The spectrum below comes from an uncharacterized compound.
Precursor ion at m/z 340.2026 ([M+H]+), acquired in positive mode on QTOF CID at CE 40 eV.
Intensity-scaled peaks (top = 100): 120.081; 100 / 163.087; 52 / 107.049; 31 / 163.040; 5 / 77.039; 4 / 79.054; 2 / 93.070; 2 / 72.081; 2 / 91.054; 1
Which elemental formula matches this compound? C20H25N3O2
What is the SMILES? Cc1ccc(CNC(=O)N2Cc3ccccc3OC(C)(C)C2)nc1C
